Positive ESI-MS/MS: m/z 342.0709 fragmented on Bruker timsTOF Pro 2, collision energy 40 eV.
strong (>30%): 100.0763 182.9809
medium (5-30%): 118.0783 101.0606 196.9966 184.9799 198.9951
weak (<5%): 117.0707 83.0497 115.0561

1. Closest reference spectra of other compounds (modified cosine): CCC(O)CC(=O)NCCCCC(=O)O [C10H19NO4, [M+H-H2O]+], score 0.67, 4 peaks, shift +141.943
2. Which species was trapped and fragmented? [M+H]+
3. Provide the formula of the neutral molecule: C15H20BrNO3
4. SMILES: Cc1cc(CCC(=O)NC(C)CCC(=O)O)ccc1Br
5. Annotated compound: 4-[3-(4-bromo-3-methylphenyl)propanamido]pentanoic acid
